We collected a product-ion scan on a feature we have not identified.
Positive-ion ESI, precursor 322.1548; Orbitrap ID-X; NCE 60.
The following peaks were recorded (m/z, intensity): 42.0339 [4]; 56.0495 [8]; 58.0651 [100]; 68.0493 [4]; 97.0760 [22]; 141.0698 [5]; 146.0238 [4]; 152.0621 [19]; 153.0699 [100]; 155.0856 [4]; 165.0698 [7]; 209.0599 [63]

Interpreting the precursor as [M+H]+ gives M = 322.1548 - 1.0073, i.e. 321.1475 Da.
Only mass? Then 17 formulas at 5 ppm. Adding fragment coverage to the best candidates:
C9H17F2N9O2 +0.6 ppm, 99%
C19H19N3O2 -0.6 ppm, 100%
C10H21FN7O2P -1.0 ppm, 99%
Tie-break: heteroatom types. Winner C19H19N3O2 (-0.6 ppm, RDBE 12); runner-up C9H17F2N9O2 needs more element kinds.
Consistent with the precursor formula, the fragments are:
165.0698 C13H9+, loss of C6H11N3O2
153.0699 C12H9+, loss of C7H11N3O2
152.0621 C12H8+, loss of C7H12N3O2
58.0651 C3H8N+, loss of C16H12N2O2
56.0495 C3H6N+, loss of C16H14N2O2
Each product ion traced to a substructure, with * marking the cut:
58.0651 *C(C)NC
56.0495 *C(C)NC
Match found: C19H19N3O2 / CNC(C)Cc1noc(-c2oc3c(ccc4ccccc43)c2C)n1
